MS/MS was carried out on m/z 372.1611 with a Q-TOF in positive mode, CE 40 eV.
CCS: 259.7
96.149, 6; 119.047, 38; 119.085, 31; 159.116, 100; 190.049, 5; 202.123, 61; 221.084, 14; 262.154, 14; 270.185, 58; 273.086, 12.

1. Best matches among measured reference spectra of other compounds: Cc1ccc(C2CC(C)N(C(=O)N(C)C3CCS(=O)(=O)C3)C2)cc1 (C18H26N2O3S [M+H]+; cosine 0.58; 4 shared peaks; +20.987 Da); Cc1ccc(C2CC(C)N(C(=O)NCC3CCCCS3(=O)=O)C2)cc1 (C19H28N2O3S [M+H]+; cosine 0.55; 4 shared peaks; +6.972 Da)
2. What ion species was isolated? [M+Na]+
3. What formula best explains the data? C19H27NO3S
4. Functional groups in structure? amide, sulfone, benzene ring, piperidine
5. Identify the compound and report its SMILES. Cc1ccccc1C1CCN(C(=O)CC2(CS(C)(=O)=O)CC2)CC1
